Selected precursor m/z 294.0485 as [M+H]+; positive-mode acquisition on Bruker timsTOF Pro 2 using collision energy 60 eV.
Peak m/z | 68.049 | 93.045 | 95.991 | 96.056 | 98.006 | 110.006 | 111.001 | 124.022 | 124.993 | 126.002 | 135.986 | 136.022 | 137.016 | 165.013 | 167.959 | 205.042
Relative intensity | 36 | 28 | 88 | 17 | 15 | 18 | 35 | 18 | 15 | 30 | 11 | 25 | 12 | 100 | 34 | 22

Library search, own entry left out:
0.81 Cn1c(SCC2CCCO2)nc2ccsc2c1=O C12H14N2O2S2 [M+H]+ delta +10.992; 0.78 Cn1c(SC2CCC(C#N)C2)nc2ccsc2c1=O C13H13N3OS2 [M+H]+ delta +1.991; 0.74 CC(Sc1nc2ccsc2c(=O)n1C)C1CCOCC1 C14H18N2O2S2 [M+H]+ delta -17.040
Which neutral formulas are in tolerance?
C18H9ClFN (+1.6 ppm), C11H11N5OS2 (+2.5 ppm), C10H13ClFN3O2S (+3.8 ppm), C10H15NO5S2 (+7.0 ppm), C15H13ClFNS (-9.9 ppm); 56 CHNOPSFCl formulas within 10 ppm
What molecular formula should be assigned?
C11H11N5OS2
Q: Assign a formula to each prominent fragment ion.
137.016 C6H5N2S+; 135.986 C6H2NOS+; 111.001 C4H3N2S+; 96.056 C4H6N3+
Sum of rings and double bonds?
9
What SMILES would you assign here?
O=c1c2sccc2nc(SCCc2c[nH]nn2)n1C
Molecule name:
3-methyl-2-{[2-(1H-1,2,3-triazol-4-yl)ethyl]sulfanyl}-3H,4H-thieno[3,2-d]pyrimidin-4-one
